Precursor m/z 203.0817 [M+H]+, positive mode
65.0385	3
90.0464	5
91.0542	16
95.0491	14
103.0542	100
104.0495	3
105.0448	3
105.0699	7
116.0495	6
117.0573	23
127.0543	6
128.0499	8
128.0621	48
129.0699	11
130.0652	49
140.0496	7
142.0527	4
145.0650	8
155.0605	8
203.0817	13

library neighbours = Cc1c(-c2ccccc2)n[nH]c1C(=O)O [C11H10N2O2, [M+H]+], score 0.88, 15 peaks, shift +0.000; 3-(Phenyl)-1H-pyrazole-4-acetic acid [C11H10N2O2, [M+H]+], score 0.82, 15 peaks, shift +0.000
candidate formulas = C11H10N2O2 (+1.0 ppm), C6H13F3N2S (-3.6 ppm), C8H14ClF3 (+4.0 ppm), C8H11FN2O3 (-4.7 ppm)
formula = C11H10N2O2
fragments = 155.0605 C10H7N2+; 128.0499 C9H6N+; 91.0542 C7H7+
smiles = Cc1ccccc1-c1cc(C(=O)O)[nH]n1
instrument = Orbitrap ID-X
collision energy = NCE 60%
